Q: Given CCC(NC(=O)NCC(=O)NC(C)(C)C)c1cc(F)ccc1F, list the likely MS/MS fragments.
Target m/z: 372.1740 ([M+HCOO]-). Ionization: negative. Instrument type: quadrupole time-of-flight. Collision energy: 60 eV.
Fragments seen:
tall [above 30% of base peak]: m/z 129.1037 [C6H13N2O-]
medium [5-30%]: m/z 73.0414 [C2H5N2O-], 113.0718 [C5H9N2O-]
short [below 5%]: m/z 127.0882 [C6H11N2O-]
Collision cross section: 186.6
